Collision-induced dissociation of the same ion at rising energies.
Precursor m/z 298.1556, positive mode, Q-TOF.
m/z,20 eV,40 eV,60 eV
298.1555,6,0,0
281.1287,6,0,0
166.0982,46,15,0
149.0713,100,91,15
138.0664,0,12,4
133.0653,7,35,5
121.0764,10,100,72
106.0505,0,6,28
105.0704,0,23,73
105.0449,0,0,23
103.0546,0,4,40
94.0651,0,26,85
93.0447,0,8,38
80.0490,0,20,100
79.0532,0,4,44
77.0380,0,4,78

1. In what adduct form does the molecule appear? [M+H]+
2. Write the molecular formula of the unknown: C17H19N3O2
3. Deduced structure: C1(c2nn(C)cc2C(=O)NC2c3ccccc3CC2O)CC1
